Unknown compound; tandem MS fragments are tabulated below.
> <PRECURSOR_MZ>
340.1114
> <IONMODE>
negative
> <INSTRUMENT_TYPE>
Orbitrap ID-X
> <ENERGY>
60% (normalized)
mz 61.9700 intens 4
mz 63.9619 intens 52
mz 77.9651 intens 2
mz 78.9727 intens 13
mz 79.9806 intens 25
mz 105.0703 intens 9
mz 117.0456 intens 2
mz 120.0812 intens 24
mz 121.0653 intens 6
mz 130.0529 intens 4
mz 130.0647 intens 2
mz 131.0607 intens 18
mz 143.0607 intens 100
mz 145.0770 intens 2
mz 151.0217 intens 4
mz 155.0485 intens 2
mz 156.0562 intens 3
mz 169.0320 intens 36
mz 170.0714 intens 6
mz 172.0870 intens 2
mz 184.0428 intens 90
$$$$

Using [M-H]-, the arithmetic 340.1114 + 1.0073 gives 341.1187 Da for M.
Neutral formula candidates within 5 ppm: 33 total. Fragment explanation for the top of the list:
C11H16FN9OS +1.2 ppm, 77%
C10H15N9O5 -2.8 ppm, 75%
C18H19N3O2S -3.3 ppm, 99%
Second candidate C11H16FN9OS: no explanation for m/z 63.9619. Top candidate C18H19N3O2S: O2S-.
Looks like C18H19N3O2S is the answer: fragments fit, -3.3 ppm, RDBE 11.
Proposed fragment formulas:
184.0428 C8H10NO2S-, loss of C10H8N2
169.0320 C8H9O2S-, loss of C10H9N3
143.0607 C9H7N2-, loss of C9H11NO2S
131.0607 C8H7N2-, loss of C10H11NO2S
79.9806 H2NO2S-, loss of C18H16N2
78.9727 HNO2S-, loss of C18H17N2
63.9619 O2S-, loss of C18H18N3
Structural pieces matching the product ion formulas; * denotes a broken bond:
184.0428 *N(*)S(=O)(=O)c1cc(C)ccc1C
169.0320 *S(=O)(=O)c1cc(C)ccc1C
131.0607 *C(*)c1nc2ccccc2[nH]1
All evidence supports C18H19N3O2S with the connectivity Cc1ccc(C)c(S(=O)(=O)N2CC(c3nc4ccccc4[nH]3)C2)c1.
